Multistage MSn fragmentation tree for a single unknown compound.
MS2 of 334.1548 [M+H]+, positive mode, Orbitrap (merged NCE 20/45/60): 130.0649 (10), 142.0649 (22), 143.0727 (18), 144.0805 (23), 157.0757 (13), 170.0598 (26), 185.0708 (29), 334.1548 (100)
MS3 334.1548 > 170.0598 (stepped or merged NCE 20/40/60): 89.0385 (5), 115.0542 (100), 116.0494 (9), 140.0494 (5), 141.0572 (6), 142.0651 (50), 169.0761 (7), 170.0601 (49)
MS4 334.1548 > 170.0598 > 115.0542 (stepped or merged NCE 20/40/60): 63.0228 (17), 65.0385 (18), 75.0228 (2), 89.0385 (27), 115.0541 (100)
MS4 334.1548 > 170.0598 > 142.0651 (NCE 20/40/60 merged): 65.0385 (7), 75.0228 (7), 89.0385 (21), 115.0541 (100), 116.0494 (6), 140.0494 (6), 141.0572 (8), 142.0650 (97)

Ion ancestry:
C20H20N3O2+ -(C9H12N2O)-> C11H8NO+ -(C2HNO)-> C9H7+
C20H20N3O2+ -(C9H12N2O)-> C11H8NO+ -(CO)-> C10H8N+
- Which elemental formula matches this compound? C20H19N3O2
- SMILES: CCOc1ccccc1C=NNC(=O)c1cc2ccccc2nc1C
